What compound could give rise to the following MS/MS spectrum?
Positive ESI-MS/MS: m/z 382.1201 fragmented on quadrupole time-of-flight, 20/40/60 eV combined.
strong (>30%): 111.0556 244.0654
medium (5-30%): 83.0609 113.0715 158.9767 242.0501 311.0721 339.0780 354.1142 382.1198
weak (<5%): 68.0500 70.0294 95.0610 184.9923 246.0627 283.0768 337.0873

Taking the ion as [M+H]+, the neutral mass is 382.1201 - 1.0073 = 381.1128 Da.
At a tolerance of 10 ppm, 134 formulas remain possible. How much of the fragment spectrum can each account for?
C12H18ClF2N7O3 +0.1 ppm, 96%
C11H18F2N7O4P +0.6 ppm, 96%
C17H21Cl2N5O +1.3 ppm, 96%
Result: C17H21Cl2N5O (+1.3 ppm, RDBE 9). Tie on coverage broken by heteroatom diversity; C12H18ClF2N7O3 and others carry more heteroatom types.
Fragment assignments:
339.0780 C15H17Cl2N4O+, loss of C2H5N
244.0654 C12H16Cl2N+, loss of C5H6N4O
242.0501 C12H14Cl2N+, loss of C5H8N4O
158.9767 C7H5Cl2+, loss of C10H17N5O
68.0500 C4H6N+, loss of C13H16Cl2N4O
Substructures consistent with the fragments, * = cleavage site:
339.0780 *n1cc(C(=O)N2CCC(Cc3cc(Cl)ccc3Cl)CC2)nn1
244.0654 *N1CCC(Cc2cc(Cl)ccc2Cl)CC1
242.0501 *N1CCC(Cc2cc(Cl)ccc2Cl)CC1
158.9767 *Cc1cc(Cl)ccc1Cl
Spectrum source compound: NCCn1cc(C(=O)N2CCC(Cc3cc(Cl)ccc3Cl)CC2)nn1, C17H21Cl2N5O.
